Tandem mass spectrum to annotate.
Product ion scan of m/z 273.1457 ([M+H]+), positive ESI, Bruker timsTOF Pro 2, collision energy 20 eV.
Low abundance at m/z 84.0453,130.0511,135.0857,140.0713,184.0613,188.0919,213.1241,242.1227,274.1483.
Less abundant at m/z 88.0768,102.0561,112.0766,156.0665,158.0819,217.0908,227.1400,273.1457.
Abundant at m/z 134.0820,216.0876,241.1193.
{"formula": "C12H20N2O5", "smiles": "CCN1CC(C(=O)N(CCOC)CC(=O)O)CC1=O"}
